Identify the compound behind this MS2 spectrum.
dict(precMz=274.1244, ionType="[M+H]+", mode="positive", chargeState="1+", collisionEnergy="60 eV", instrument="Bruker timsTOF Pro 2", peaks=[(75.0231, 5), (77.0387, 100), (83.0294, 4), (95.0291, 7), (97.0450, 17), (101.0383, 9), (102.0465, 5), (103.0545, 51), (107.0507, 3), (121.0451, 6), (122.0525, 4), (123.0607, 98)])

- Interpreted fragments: 123.0607 C8H8F+; 103.0545 C8H7+; 101.0383 C8H5+; 97.0450 C6H6F+; 77.0387 C6H5+
- Determine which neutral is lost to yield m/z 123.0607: C8H9NO2
- Is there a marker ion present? 77.0387 = phenyl
- Which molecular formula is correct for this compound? C16H16FNO2
- IHD? 9
- Which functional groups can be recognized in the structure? carboxylic acid; secondary amine; benzene ring; aryl fluoride
- Resolved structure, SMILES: Cc1cc(CNCc2ccc(C(=O)O)cc2)ccc1F
- Identify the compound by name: 4-({[(4-fluoro-3-methylphenyl)methyl]amino}methyl)benzoic acid
